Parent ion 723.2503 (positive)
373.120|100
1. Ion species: [2M+Na]+
2. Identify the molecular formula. C17H22N2O4S
3. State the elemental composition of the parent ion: C34H44N4NaO8S2+
4. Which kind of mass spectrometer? Bruker timsTOF Pro 2
5. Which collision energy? 40 eV
6. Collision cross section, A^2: 274.8
